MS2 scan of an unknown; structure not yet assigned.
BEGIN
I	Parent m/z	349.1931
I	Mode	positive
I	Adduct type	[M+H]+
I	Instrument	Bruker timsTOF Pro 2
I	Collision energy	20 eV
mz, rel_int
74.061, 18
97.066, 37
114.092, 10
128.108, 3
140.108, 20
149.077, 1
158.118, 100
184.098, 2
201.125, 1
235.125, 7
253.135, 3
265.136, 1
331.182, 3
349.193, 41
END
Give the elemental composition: C19H25FN2O3
Predicted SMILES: Fc1cccc(C2CC(NC(=O)N3CCOC4(CCOC4C)C3)C2)c1
